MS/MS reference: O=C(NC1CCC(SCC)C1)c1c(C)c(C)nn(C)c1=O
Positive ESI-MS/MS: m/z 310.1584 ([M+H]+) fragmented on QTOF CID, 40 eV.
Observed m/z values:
strong (>30%): 136.040 [C7H6NO2+] 164.083 [C8H10N3O+] 165.067 [C8H9N2O2+]
medium (5-30%): 67.055 [C5H7+] 108.045 [C6H6NO+] 129.074 [C7H13S+] 137.072 [C7H9N2O+]
weak (<5%): 65.039 [C5H5+] 80.050 [C5H6N+]
CCS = 170.9
